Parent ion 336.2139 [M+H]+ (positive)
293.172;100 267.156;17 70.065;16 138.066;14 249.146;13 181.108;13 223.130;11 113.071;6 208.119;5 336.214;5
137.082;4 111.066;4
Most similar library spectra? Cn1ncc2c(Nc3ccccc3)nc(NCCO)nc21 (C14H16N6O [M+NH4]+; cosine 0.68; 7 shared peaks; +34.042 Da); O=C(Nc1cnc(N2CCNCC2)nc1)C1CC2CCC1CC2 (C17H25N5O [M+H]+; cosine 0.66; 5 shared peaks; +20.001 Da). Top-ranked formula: C15H25N7O2. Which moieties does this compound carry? secondary amine, piperazine, morpholine. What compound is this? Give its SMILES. c1(N2CCOCC2)nc(N2CCNCC2)nc(N2CCOCC2)n1. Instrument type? Orbitrap ID-X. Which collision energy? 60% (normalized).
